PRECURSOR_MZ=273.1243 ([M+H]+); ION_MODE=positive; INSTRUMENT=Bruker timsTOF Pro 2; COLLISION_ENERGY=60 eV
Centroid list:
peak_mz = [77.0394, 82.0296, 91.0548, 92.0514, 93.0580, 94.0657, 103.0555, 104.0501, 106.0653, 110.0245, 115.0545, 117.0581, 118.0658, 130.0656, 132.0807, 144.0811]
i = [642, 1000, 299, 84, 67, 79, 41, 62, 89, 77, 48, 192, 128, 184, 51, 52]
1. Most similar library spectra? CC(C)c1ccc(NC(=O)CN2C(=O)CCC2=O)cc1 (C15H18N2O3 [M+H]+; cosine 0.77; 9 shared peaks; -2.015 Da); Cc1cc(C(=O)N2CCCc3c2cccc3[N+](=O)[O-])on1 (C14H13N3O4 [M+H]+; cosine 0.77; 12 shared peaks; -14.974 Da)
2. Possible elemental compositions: C9H22Cl2N4O (-0.2 ppm), C15H16N2O3 (+3.4 ppm), C9H18F2N2O5 (-5.0 ppm), C13H13FN6 (-5.7 ppm), C10H17ClN6O (+6.6 ppm); 28 CHNOPSFCl formulas within 10 ppm
3. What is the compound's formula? C15H16N2O3
4. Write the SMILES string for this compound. Cc1cc(C(=O)N(c2ccccc2)C2CCOC2)on1
